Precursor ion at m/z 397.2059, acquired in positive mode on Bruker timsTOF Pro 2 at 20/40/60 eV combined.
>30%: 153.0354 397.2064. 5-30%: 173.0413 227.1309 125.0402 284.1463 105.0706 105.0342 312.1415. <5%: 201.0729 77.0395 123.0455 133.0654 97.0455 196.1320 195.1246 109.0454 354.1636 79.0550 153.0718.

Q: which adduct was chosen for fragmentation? [M+H]+
Neutral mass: 396.1973
m/z 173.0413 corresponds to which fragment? C8H7F2O2+
Best-fit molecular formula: C19H26F2N4O3
Double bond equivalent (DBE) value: 8
Predicted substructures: tertiary amine; aniline nitrogen; benzene ring; piperidine
Suggested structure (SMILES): CCOc1cccc(CN2CCCC(c3nc(N(C)C)no3)C2)c1OC(F)F
